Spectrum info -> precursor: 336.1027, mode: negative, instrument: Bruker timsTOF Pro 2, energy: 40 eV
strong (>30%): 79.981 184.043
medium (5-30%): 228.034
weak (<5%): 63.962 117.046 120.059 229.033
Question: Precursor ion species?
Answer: [M-H]-
Question: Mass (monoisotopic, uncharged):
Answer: 337.1096
Question: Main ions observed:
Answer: 228.034 C9H10NO4S-, 184.043 C8H10NO2S-, 79.981 H2NO2S-
Question: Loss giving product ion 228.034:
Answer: C6H8N2
Question: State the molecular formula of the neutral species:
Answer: C15H19N3O4S
Question: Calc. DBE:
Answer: 8
Question: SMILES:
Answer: CCc1cc(CNS(=O)(=O)c2cc(C(=O)O)cc(C)c2C)[nH]n1
